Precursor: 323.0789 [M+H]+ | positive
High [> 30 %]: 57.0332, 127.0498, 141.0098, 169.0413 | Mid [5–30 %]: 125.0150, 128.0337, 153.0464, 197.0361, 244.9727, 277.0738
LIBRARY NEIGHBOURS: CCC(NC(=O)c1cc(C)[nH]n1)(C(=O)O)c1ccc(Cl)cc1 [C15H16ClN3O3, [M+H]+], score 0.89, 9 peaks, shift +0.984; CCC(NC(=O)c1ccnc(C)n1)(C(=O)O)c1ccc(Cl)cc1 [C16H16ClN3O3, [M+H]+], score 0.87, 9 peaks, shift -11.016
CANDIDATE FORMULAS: C17H6N8 (+0.3 ppm), C15H15ClN2O4 (-1.3 ppm), C10H12F2N4O6 (-2.7 ppm); 40 CHNOPSFCl formulas within 5 ppm
FORMULA: C15H15ClN2O4
SMILES: CCC(NC(=O)c1ncoc1C)(C(=O)O)c1ccc(Cl)cc1
INSTRUMENT: Orbitrap ID-X
COLLISION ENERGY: NCE 20
